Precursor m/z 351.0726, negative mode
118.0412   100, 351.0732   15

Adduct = [M-H]-
Neutral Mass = 352.0794
Candidate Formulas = C18H13FN4OS (+1.3 ppm), C13H17FO10 (-2.0 ppm), C10H12N10O3S (-4.5 ppm), C18H18F2OS2 (+9.0 ppm); 124 CHNOPSFCl formulas within 10 ppm
Formula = C18H13FN4OS
Precursor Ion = C18H12FN4OS-
Groups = benzene ring, thiophene, pyrimidine, aryl fluoride
Smiles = Cc1sc2nc(Cc3ccncn3)[nH]c(=O)c2c1-c1ccc(F)cc1
Instrument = Bruker timsTOF Pro 2
Collision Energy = 40 eV
Ccs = 183.9
